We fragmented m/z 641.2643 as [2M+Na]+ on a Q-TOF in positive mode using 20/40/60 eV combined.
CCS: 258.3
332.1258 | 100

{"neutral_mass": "309.1365", "formula": "C19H19NO3"}
